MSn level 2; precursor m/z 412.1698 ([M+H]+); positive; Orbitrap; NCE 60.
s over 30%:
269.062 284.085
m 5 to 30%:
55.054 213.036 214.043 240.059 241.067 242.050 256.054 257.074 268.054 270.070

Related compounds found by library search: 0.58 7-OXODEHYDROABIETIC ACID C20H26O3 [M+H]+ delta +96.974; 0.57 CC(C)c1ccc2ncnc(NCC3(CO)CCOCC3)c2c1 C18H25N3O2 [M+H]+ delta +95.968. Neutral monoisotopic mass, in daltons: 411.1617. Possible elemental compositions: C19H23F6NO2 (-1.9 ppm), C22H25N3O3S (+2.1 ppm), C19H23F2N3O5 (+4.7 ppm); 68 CHNOPSFCl formulas within 5 ppm. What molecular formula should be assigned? C22H25N3O3S. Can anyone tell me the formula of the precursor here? C22H26N3O3S+. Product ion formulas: 284.085 C15H14N3OS+; 270.070 C14H12N3OS+; 268.054 C14H10N3OS+; 257.074 C14H13N2OS+; 256.054 C13H10N3OS+; 242.050 C13H10N2OS+; 240.059 C13H10N3S+; 214.043 C11H8N3S+. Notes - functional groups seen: methoxy, benzene ring, thiophene, pyrimidine. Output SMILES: COc1ccc(-c2csc3ncnc(N4CCOCC5(CCOCC5)C4)c23)cc1.
